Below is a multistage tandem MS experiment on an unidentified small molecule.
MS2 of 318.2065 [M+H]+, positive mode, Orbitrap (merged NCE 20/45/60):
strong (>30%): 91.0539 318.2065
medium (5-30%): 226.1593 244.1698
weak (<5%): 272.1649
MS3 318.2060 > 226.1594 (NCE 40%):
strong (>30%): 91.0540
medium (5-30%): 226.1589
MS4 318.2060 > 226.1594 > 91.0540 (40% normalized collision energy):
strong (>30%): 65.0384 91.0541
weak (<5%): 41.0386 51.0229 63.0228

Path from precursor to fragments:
C19H28NO3+ -(C3H8O3)-> C16H20N+ -(C9H13N)-> C7H7+
FORMULA: C19H27NO3
SMILES: CCOC(=O)C12CCC(O)CC1CCN(Cc1ccccc1)C2
